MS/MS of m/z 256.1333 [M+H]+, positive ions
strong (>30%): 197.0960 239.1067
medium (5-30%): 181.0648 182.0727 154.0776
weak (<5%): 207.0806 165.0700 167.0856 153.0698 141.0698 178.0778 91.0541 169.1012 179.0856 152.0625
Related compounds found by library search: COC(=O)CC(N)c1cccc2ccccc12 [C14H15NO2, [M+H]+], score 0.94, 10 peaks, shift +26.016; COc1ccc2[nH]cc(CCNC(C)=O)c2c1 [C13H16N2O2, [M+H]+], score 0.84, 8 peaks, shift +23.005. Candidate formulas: C16H17NO2 (+0.4 ppm), C8H21N3O4S (+2.9 ppm), C10H23Cl2N3 (-3.4 ppm); 10 CHNOPSFCl formulas within 5 ppm. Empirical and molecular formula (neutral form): C16H17NO2. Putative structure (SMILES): COC(=O)CC(N)c1ccc(-c2ccccc2)cc1. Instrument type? Orbitrap ID-X. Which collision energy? merged NCE 15/20/60.
